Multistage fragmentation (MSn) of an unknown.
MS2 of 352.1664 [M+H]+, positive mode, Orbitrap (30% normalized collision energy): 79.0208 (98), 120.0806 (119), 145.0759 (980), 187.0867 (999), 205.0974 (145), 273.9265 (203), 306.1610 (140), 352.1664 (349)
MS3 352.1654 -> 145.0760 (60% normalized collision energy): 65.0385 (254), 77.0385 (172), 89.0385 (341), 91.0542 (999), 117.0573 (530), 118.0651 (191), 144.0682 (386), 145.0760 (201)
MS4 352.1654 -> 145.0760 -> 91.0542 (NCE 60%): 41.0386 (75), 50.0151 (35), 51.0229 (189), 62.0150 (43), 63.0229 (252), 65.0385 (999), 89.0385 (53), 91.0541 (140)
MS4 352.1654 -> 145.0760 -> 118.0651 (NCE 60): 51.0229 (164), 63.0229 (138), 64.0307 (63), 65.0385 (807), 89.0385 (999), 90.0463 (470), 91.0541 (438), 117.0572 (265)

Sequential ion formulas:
C20H22N3O3+ -(C11H13NO3)-> C9H9N2+ -(C2H2N2)-> C7H7+
C20H22N3O3+ -(C11H13NO3)-> C9H9N2+ -(CHN)-> C8H8N+
Which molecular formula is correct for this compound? C20H21N3O3
Output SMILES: Cn1cnc2cc(CCC(=O)NC(Cc3ccccc3)C(=O)O)ccc21
